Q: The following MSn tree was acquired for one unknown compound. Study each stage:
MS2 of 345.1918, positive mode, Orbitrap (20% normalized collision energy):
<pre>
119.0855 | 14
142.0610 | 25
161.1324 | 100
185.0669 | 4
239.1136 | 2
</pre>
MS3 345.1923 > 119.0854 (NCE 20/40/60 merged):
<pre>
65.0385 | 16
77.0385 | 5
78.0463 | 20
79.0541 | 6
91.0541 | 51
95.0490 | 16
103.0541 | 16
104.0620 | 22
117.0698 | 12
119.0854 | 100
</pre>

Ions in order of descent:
C18H25N4O3+ -(C9H14N4O3)-> C9H11+
By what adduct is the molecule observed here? [M+H]+
What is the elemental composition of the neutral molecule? C18H24N4O3
Best-matching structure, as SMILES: CCc1ccc(C(NC(=O)N2CC3(C2)NC(=O)NC3=O)C(C)C)cc1
